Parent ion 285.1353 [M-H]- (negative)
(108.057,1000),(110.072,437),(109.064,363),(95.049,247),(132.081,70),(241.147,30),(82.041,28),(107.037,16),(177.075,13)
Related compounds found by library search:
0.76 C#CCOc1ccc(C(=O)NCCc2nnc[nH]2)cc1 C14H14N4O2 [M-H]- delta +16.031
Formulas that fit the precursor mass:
C15H18N4O2 (-1.4 ppm), C7H20ClFN8O (-2.4 ppm), C10H18F4N4O (+3.2 ppm), C8H18N10S (-3.8 ppm), C8H23N4O5P (+6.9 ppm); 23 CHNOPSFCl formulas within 10 ppm
What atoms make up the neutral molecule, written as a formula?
C15H18N4O2
MS2 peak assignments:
110.072 C5H8N3-, 109.064 C7H9O-, 108.057 C5H6N3-
Assigned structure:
Cc1n[nH]c(C(C)N2Cc3ccccc3C(C(=O)O)C2)n1
Which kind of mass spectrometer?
Bruker timsTOF Pro 2
Which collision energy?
40 eV
CCS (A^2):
168.4
